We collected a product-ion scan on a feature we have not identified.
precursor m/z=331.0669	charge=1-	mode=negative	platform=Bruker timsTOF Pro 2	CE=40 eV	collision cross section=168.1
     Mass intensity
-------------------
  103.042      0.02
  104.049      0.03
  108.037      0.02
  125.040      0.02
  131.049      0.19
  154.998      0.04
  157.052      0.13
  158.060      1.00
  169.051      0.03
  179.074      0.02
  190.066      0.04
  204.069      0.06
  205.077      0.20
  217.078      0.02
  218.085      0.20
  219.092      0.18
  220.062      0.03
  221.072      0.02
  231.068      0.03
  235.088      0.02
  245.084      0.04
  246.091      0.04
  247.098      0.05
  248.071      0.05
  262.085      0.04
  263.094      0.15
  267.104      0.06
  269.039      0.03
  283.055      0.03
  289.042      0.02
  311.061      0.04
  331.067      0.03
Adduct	[M-H]-
Neutral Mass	332.0743
Formula	C15H13FN4O2S
Groups	aniline nitrogen; sulfonamide; benzene ring; aryl fluoride
Smiles	Cc1cccc(S(=O)(=O)Nc2cccc(-c3nnc[nH]3)c2)c1F
